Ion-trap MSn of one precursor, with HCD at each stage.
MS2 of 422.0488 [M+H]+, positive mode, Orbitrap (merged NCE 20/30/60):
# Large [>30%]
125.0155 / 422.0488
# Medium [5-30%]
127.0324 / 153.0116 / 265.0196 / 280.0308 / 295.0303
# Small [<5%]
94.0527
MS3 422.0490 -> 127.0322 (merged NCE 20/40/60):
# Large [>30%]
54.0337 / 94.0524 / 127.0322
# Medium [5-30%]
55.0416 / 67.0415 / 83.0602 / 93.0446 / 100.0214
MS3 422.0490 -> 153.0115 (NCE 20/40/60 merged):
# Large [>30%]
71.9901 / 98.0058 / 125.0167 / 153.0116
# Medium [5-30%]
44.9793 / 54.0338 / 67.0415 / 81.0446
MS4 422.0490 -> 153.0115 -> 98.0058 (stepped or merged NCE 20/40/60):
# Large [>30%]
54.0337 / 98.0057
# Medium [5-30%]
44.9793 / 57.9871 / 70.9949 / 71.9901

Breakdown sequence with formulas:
C19H18Cl2N3O2S+ -(C14H11Cl2NO2)-> C5H7N2S+
C19H18Cl2N3O2S+ -(C13H13Cl2NO)-> C6H5N2OS+ -(C2HNO)-> C4H4NS+
1. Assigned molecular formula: C19H17Cl2N3O2S
2. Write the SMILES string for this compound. O=C(CSc1ncc(CO)n1Cc1ccc(Cl)cc1)Nc1cccc(Cl)c1
